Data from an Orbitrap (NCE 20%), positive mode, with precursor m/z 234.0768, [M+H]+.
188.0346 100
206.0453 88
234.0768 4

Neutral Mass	233.0688
Candidate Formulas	C13H7N5 (-2.7 ppm), C12H11NO4 (+3.1 ppm), C10H13F2NOS (+4.0 ppm); 5 CHNOPSFCl formulas within 5 ppm
Formula	C12H11NO4
Precursor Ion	C12H12NO4+
Fragments	206.0453 C10H8NO4+; 188.0346 C10H6NO3+
Neutral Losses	C2H4 (ethylene) to 206.0453, C2H6O (ethanol) to 188.0346
Rdbe	8
Class	Quinolones and derivatives
Groups	ester; lactam; ketone; benzene ring
Smiles	CCOC(=O)C1C(=O)C(=O)Nc2ccccc21
Name	ethyl 2,3-dioxo-1,4-dihydroquinoline-4-carboxylate
